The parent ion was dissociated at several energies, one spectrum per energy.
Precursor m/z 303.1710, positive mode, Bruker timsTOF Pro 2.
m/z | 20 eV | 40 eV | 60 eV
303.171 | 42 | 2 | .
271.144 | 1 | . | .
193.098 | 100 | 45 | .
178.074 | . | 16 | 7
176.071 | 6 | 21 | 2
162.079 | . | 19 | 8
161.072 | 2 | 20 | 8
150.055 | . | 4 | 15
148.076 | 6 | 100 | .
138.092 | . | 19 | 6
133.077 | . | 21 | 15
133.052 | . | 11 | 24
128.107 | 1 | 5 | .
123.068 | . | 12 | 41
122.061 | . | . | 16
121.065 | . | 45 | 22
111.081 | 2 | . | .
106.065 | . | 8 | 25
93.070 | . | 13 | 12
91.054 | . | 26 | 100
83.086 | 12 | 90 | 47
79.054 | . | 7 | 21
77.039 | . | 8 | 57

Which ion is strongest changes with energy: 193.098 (C10H13N2O2+) at the low end, 91.054 (C7H7+) at the high end.
{"adduct": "[M+H]+", "fragments": "193.098 C10H13N2O2+, 178.074 C9H10N2O2+, 162.079 C9H10N2O+, 161.072 C9H9N2O+, 150.055 C8H8NO2+, 148.076 C9H10NO+, 133.077 C8H9N2+, 133.052 C8H7NO+", "formula": "C17H22N2O3", "smiles": "COc1cc(C)ccc1OCc1noc(C2CCCCC2)n1"}
